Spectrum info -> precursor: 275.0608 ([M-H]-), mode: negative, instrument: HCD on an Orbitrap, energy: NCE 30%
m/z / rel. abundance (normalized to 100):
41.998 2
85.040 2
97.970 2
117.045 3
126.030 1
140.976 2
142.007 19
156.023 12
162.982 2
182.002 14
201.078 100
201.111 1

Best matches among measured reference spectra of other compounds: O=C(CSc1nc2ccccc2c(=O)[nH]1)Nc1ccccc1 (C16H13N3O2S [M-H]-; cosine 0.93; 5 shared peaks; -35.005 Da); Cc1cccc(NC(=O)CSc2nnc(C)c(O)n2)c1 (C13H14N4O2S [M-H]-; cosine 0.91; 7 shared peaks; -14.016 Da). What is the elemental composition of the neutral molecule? C12H12N4O2S. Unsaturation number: 9. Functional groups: amide, thioether, benzene ring. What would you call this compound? 2-[(5-hydroxy-6-methyl-1,2,4-triazin-3-yl)sulfanyl]-N-phenylacetamide. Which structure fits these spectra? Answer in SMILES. c1(SCC(=O)Nc2ccccc2)nc(=O)c(C)n[nH]1.
